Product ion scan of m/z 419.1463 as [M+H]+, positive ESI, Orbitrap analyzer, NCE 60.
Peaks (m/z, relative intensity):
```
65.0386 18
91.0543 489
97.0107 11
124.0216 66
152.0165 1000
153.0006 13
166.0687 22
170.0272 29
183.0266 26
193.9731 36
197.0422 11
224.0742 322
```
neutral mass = 418.1385
precursor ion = C21H27N2O3S2+
fragments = 224.0742 C11H14NO2S+; 152.0165 C7H6NOS+; 91.0543 C7H7+
diagnostic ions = 91.0543 = benzyl/tropylium
formula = C21H26N2O3S2
rdbe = 10
groups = ester; aniline nitrogen; benzene ring; thiophene
smiles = CCOC(=O)c1c(NC(=S)NCc2ccccc2)sc2c1CC(C)(CC)OC2
